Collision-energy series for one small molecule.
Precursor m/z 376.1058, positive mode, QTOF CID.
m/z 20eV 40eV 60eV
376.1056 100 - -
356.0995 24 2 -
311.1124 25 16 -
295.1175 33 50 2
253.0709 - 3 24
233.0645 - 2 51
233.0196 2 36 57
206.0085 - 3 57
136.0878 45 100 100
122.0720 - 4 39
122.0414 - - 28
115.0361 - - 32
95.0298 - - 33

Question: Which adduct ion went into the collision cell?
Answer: [M+H]+
Question: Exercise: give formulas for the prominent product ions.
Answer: 356.0995 C14H16F2N5O2S+, 295.1175 C14H14F3N4+, 233.0196 C8H7F2N2O2S+, 206.0085 C7H6F2NO2S+
Question: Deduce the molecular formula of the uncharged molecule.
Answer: C14H16F3N5O2S
Question: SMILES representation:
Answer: C1(n2c(C)nnc2CNc2ccc(S(N)(=O)=O)cc2C(F)(F)F)CC1
